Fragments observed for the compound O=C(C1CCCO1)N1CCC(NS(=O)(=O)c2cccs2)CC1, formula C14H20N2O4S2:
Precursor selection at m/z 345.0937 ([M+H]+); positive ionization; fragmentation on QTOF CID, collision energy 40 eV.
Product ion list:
DOMINANT, over 30%: [71.0493 [C4H7O+] 84.0810 [C5H10N+]]
INTERMEDIATE, 5 to 30%: [146.9572 [C4H3O2S2+] 247.0588 [C9H15N2O2S2+]]
Ion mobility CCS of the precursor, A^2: 176.6
